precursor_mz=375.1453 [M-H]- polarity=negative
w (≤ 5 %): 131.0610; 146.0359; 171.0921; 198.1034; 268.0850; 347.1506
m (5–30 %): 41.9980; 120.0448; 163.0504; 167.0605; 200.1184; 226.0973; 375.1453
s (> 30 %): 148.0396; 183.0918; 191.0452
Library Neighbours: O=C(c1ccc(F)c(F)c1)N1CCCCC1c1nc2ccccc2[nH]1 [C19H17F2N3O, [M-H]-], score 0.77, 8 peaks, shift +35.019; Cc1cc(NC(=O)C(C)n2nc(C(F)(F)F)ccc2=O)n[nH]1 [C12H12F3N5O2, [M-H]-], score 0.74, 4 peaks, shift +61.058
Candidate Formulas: C21H28O2S2 (-1.3 ppm), C15H27F3O5S (-1.5 ppm), C12H30FN4O2PS2 (-1.6 ppm), C13H30ClFN4OS2 (-2.1 ppm), C21H20N4O3 (-2.6 ppm); 51 CHNOPSFCl formulas within 5 ppm
Formula: C21H20N4O3
Diagnostic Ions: 41.9980 = cyanate
Smiles: O=C1COc2ccc(C(=O)N3CCCCC3c3nc4ccccc4[nH]3)cc2N1
Instrument: Orbitrap ID-X
Collision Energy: NCE 45%
